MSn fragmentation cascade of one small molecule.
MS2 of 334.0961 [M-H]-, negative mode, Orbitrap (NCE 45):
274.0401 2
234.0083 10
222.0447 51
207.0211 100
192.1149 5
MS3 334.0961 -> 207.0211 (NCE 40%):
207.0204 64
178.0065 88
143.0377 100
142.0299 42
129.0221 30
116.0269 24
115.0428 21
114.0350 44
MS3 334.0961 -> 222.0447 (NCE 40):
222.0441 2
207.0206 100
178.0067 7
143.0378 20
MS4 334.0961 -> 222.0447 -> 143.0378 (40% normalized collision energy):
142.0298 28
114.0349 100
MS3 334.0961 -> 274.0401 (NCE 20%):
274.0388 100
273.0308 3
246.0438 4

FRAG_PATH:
C16H17ClN3O3- -(C6H8O2)-> C10H9ClN3O-
C16H17ClN3O3- -(C3H8O)-> C13H9ClN3O2-
1. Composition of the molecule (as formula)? C16H18ClN3O3
2. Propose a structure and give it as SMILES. COc1ccc(Cl)cc1-c1cc(NC(=O)CC2CCOC2)n[nH]1
